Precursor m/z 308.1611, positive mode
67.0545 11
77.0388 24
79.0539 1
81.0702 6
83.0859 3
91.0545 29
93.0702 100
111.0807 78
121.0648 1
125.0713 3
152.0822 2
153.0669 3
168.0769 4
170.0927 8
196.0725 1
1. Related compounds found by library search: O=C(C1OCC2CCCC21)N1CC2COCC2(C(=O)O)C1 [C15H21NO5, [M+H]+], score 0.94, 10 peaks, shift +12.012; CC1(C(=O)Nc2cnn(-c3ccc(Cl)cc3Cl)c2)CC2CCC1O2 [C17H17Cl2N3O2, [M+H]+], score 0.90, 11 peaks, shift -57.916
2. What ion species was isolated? [M+H]+
3. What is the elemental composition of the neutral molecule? C15H21N3O4
4. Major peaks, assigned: 111.0807 C7H11O+, 93.0702 C7H9+, 91.0545 C7H7+, 77.0388 C6H5+, 67.0545 C5H7+
5. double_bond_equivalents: 7
6. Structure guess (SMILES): O=C(C1OCC2CCCC21)N1CCC(c2n[nH]c(=O)o2)CC1
7. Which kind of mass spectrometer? Bruker timsTOF Pro 2
8. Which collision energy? 40 eV
9. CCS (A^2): 173.1
